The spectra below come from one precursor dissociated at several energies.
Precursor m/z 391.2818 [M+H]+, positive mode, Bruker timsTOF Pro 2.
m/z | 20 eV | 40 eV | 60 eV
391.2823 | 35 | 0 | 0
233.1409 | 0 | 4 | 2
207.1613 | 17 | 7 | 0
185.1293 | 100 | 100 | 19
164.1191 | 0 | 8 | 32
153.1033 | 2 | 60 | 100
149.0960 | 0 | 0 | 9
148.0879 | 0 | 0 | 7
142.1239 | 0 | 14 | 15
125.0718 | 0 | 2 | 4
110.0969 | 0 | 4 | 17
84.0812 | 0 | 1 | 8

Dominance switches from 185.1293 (C9H17N2O2+) to 153.1033 (C8H13N2O+) across the collision energy range.
fragments	207.1613 C11H19N4+; 185.1293 C9H17N2O2+; 164.1191 C9H14N3+; 153.1033 C8H13N2O+; 142.1239 C8H16NO+; 110.0969 C7H12N+
formula	C20H34N6O2
smiles	COCCN1CCC(NC(=O)N2CCN(c3nccc(C(C)C)n3)CC2)CC1
name	N-[1-(2-methoxyethyl)piperidin-4-yl]-4-[4-(propan-2-yl)pyrimidin-2-yl]piperazine-1-carboxamide
